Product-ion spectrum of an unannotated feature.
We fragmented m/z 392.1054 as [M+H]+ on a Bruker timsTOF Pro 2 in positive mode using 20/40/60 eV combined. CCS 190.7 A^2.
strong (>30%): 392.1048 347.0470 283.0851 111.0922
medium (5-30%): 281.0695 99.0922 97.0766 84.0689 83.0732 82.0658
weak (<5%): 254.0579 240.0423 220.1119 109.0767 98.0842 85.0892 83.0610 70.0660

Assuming [M+H]+, subtracting the adduct gives 392.1054 - 1.0073 = 391.0981 Da for the neutral.
Accurate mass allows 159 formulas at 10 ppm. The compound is C15H22ClN3O5S (+3.2 ppm, 6 rings plus double bonds).
Given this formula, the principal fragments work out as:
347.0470 C13H16ClN2O5S+, loss of dimethylamine or ethylamine (C2H7N)
283.0851 C13H16ClN2O3+, loss of C2H7NO2S
111.0922 C6H11N2+, loss of C9H12ClNO5S
99.0922 C5H11N2+, loss of C10H12ClNO5S
82.0658 C5H8N+, loss of C10H15ClN2O5S
Each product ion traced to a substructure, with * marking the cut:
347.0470 *S(=O)(=O)N1CCN(CCOc2ccc(C(=O)O)cc2Cl)CC1
283.0851 *N1CCN(CCOc2ccc(C(=O)O)cc2Cl)CC1
111.0922 *CCN1CCN(*)CC1
99.0922 *CN1CCN(*)CC1
Pretty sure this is O(CCN1CCN(S(=O)(=O)N(C)C)CC1)c1ccc(C(=O)O)cc1Cl - formula checks out as C15H22ClN3O5S.
